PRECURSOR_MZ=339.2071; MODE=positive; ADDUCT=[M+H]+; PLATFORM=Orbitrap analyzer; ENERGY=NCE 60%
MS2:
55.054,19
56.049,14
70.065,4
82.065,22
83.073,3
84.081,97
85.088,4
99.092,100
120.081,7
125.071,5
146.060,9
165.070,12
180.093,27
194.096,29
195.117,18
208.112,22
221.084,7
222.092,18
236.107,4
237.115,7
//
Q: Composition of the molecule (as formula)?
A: C21H26N2O2
Q: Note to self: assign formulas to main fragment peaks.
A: 194.096 C14H12N+; 99.092 C5H11N2+; 84.081 C5H10N+
Q: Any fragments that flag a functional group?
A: 84.081 = tetrahydropyridinium (piperidine type)
Q: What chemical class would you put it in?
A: Benzenoids > Benzene and substituted derivatives > Diphenylmethanes
Q: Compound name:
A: 2-hydroxy-2,2-bis(3-methylphenyl)-N-(1-piperidinyl)acetamide
Q: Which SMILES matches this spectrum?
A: Cc1cccc(C(O)(C(=O)NN2CCCCC2)c2cccc(C)c2)c1
